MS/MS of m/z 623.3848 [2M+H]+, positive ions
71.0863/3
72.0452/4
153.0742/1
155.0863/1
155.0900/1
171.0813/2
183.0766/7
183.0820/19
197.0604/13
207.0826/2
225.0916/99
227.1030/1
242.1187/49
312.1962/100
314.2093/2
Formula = C20H25NO2
Name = 3-{[1,1'-biphenyl]-2-yloxy}-N-(2-methylbutan-2-yl)propanamide
Smiles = CCC(C)(C)NC(=O)CCOc1ccccc1-c1ccccc1
Instrument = Bruker timsTOF Pro 2
Collision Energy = stepped 20/40/60 eV
Ccs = 255.9
